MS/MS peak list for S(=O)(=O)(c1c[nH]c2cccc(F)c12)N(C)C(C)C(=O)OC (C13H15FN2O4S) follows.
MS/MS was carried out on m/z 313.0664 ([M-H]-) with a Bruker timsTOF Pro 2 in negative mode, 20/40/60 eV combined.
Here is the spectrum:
-----
#1 mass:112.019 intensity:83
#2 mass:113.026 intensity:276
#3 mass:133.033 intensity:876
#4 mass:134.041 intensity:999
#5 mass:149.028 intensity:188
#6 mass:196.995 intensity:291
#7 mass:313.067 intensity:900
-----
